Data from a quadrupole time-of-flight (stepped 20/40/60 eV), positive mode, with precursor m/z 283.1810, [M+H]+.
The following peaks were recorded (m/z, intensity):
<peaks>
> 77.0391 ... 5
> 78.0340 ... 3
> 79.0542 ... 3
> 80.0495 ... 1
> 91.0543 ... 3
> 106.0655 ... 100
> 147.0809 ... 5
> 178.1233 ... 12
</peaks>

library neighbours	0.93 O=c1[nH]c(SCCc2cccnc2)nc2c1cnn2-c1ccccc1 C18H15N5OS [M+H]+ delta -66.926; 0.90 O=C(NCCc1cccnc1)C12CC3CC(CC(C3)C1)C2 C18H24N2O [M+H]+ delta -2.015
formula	C18H22N2O
smiles	c1cnccc1CCN(C)C(=O)c1ccc(CCC)cc1
